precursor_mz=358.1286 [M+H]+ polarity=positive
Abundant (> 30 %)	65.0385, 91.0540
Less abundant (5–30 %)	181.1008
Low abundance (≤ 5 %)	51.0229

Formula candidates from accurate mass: C19H19NO6 (+0.2 ppm), C12H16F5N5O2 (-3.1 ppm), C11H22F2N5O2PS (+3.7 ppm), C13H28NO4PS2 (+4.4 ppm), C12H21F6NO2S (+4.5 ppm); 37 CHNOPSFCl formulas within 5 ppm. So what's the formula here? C19H19NO6. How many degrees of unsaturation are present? 11. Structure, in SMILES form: O=C(CC(NC(=O)OCc1ccccc1)C(=O)O)OCc1ccccc1. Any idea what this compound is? Z-Asp(OBzl)-OH. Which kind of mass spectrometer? Orbitrap ID-X, MSn scans merged into one pseudo-MS2. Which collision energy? stepped or merged NCE 20/30/40/60.
